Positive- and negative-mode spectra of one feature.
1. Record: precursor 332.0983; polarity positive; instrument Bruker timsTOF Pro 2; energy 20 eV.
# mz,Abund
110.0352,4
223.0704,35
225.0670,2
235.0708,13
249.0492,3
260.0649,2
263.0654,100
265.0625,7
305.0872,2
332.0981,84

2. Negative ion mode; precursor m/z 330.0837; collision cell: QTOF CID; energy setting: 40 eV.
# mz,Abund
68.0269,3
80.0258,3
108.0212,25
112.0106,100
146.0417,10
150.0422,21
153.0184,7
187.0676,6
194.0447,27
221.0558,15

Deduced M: 331.0910 from 332.0983 as [M+H]+; 331.0910 from 330.0837 as [M-H]-.
FORMULA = C15H14FN5OS
FRAGMENTS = from the [M+H]+ precursor, 263.0654 C13H12FN2OS+; 235.0708 C12H12FN2S+; 223.0704 C11H12FN2S+; 110.0352 C4H4N3O+
SMILES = Cc1nc(NC(=O)Cn2cncn2)sc1Cc1cccc(F)c1
NAME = N-{5-[(3-fluorophenyl)methyl]-4-methyl-1,3-thiazol-2-yl}-2-(1H-1,2,4-triazol-1-yl)acetamide
